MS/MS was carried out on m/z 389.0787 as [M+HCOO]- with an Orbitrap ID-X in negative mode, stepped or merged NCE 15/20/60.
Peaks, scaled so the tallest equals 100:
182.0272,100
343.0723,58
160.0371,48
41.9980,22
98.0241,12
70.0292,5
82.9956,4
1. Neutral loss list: CH2O2 (formic acid from the adduct) to 343.0723
2. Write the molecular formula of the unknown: C15H15F3N2O2S
3. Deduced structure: CC(O)(CNC(=O)Nc1cccc(C(F)(F)F)c1)c1cccs1
